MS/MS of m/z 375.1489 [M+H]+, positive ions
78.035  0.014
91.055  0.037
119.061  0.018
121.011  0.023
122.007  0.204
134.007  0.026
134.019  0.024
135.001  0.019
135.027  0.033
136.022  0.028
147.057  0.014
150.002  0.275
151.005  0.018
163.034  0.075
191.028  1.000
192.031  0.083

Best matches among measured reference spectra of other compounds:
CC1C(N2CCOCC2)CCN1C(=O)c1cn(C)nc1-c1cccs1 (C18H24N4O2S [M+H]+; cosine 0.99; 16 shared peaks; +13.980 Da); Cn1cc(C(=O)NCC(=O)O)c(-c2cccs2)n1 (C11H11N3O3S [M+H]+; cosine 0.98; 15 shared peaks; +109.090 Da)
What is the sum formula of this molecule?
C18H22N4O3S
Note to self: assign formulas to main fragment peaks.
191.028 C9H7N2OS+; 163.034 C8H7N2S+
Functional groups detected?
amide, piperazine, thiophene, pyrazole
Structure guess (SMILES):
Cn1cc(C(=O)N2CCN(C(=O)C3CCCO3)CC2)c(-c2cccs2)n1
Which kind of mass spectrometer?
Bruker timsTOF Pro 2
Which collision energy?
60 eV
Collision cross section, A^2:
188.3
